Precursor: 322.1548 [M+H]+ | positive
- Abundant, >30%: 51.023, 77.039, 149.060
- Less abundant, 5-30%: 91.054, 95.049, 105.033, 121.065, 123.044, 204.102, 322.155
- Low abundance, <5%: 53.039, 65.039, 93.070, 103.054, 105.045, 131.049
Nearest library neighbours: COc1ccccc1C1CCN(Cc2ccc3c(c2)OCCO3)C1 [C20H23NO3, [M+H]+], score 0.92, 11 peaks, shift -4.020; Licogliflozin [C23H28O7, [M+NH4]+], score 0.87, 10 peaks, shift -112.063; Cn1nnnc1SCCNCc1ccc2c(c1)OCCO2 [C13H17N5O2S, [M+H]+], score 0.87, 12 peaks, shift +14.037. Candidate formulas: C19H19N3O2 (-0.6 ppm), C10H21FN7O2P (-1.0 ppm), C12H24F4NO2P (-1.7 ppm), C12H19N9S (-2.8 ppm); 17 CHNOPSFCl formulas within 5 ppm. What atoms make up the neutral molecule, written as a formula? C19H19N3O2. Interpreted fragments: 149.060 C9H9O2+; 123.044 C7H7O2+; 105.033 C7H5O+; 77.039 C6H5+; 51.023 C4H3+. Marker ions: 91.054 = benzyl/tropylium; 77.039 = phenyl. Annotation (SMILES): c1ccc2c(c1)ncn2C1CN(Cc2ccc3c(c2)OCCO3)C1. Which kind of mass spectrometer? Orbitrap ID-X, MSn scans merged into one pseudo-MS2. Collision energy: merged NCE 20/30/40/60.
